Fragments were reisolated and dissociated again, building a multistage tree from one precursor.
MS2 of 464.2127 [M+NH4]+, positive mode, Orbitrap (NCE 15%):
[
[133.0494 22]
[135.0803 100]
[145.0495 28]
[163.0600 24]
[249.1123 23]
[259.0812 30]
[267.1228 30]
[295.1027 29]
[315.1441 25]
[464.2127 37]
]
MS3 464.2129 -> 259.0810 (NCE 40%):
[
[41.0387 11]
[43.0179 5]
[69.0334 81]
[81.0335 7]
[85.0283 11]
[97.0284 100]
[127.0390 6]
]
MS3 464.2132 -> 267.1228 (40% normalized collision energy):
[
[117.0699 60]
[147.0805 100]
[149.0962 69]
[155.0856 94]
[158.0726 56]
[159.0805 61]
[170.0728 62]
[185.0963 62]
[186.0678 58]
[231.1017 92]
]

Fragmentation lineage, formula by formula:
C20H34NO11+ -(C9H19NO4)-> C11H15O7+
C20H34NO11+ -(C6H15NO6)-> C14H19O5+
Question: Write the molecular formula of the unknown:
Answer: C20H30O11
Question: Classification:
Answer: Carbohydrates and carbohydrate conjugates
Question: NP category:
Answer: Shikimates and Phenylpropanoids; Phenylethanoids (C6-C2); Phenylethanoids
Question: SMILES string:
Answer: COc1ccc(CCOC2OC(COC3OCC(O)C(O)C3O)C(O)C(O)C2O)cc1
Question: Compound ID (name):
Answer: 2-(4-methoxyphenyl)ethyl 6-O-a-L-arabinopyranosyl-b-D-glucopyranoside
